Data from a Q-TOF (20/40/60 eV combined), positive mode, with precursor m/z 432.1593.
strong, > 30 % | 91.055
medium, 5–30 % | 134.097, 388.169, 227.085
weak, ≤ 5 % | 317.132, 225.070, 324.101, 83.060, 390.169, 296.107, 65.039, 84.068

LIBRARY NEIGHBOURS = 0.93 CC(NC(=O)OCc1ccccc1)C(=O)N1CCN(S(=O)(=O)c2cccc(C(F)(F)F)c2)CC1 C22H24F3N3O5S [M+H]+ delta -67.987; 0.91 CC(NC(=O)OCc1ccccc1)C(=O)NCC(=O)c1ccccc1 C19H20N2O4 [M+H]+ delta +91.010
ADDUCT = [M+H]+
CANDIDATE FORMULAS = C21H25N3O5S (+1.2 ppm), C11H23F6N7O2S (-4.2 ppm), C24H27F2NS2 (-7.6 ppm), C26H25NO3S (-8.1 ppm); 180 CHNOPSFCl formulas within 10 ppm
FORMULA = C21H25N3O5S
NEUTRAL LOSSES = CO2 (carbon dioxide) to 388.169
DIAGNOSTIC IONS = 91.055 = benzyl/tropylium
SMILES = CC(NC(=O)OCc1ccccc1)C(=O)N1CCN(S(=O)(=O)c2ccccc2)CC1
NAME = benzyl N-{1-[4-(benzenesulfonyl)piperazin-1-yl]-1-oxopropan-2-yl}carbamate
